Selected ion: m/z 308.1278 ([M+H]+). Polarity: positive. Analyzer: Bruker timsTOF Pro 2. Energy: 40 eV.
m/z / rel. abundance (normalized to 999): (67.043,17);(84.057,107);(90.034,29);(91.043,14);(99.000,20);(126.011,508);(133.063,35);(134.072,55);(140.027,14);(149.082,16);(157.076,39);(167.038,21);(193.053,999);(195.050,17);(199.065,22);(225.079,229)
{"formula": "C14H18ClN5O", "groups": "methoxy, tertiary amine, pyridine, pyrrolidine, aryl chloride", "smiles": "c1(Cl)cnccc1CN1CC(OC)CC1c1nc(C)n[nH]1"}
